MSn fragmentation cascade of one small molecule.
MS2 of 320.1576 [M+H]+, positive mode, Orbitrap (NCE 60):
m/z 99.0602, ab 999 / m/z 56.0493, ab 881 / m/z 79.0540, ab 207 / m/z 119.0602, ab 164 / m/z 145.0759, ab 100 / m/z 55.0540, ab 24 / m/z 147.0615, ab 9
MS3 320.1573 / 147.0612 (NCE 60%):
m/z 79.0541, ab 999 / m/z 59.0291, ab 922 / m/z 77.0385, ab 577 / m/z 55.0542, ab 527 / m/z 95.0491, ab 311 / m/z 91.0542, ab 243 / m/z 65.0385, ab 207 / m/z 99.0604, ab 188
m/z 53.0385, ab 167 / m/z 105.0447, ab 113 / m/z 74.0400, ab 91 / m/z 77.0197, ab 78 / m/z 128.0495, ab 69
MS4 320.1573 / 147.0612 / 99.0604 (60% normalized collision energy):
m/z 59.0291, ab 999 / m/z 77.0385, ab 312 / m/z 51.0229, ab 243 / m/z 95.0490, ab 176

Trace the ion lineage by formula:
C17H20F2N3O+, minus C10H11N3 gives C7H9F2O+, minus CHFO gives C6H8F+
formula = C17H19F2N3O
smiles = O=C(C1CCC(F)(F)CC1)N1CC(n2cnc3ccccc32)C1
